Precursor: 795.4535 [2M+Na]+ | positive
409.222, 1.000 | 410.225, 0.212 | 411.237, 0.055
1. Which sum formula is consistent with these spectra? C21H30N4O3
2. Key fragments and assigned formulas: 409.222 C21H30N4NaO3+
3. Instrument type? Bruker timsTOF Pro 2
4. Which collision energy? stepped 20/40/60 eV
5. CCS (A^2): 281.4
